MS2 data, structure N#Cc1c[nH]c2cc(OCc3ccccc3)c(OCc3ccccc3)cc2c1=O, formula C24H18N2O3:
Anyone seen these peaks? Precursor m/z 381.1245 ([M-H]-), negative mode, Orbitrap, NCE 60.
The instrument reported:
(171.0190 1.00)
(199.0138 0.16)
(289.0608 0.06)
(213.0296 0.03)
